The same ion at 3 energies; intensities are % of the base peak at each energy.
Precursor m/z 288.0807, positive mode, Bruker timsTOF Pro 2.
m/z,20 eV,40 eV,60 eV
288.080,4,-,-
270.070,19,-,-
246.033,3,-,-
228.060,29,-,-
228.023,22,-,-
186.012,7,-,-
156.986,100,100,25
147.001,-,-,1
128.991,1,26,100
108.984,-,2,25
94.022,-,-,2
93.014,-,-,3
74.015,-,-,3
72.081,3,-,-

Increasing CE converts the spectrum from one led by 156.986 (C7H3ClFO+) to one led by 128.991 (C6H3ClF+).
ADDUCT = [M+H]+
FRAGMENTS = 270.070 C13H14ClFNO2+, 228.060 C11H12ClFNO+, 228.023 C10H8ClFNO2+, 156.986 C7H3ClFO+, 128.991 C6H3ClF+, 108.984 C6H2Cl+
FORMULA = C13H15ClFNO3
SMILES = CC(C)N(CCC(=O)O)C(=O)c1ccc(F)c(Cl)c1
